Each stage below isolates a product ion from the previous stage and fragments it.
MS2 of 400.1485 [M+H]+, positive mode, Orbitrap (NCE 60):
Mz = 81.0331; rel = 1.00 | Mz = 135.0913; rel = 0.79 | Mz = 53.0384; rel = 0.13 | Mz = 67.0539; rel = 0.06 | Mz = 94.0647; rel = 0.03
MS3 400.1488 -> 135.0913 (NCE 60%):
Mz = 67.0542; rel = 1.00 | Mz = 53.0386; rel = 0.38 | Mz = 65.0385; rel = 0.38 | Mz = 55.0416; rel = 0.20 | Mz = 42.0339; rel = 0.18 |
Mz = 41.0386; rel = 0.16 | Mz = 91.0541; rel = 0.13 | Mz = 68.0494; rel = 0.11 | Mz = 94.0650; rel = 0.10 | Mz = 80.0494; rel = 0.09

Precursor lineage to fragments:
C21H23FN3O2S+ -(C13H12FNO2S)-> C8H11N2+
State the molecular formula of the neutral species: C21H22FN3O2S
Write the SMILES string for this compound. Cn1nc(CN(Cc2ccco2)C(=O)CSc2ccc(F)cc2)c2c1CCC2
